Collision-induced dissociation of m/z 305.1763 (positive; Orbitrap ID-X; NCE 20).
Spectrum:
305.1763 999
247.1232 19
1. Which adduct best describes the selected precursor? [M+H-2H2O]+
2. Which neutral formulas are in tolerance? C11H26ClFN8O (-0.2 ppm), C19H24N4O2 (+0.7 ppm), C12H24N10S (-1.3 ppm), C14H25ClN8 (+3.2 ppm), C17H29N2O3P (-4.2 ppm); 19 CHNOPSFCl formulas within 5 ppm
3. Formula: C19H24N4O2
4. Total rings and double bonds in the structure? 10
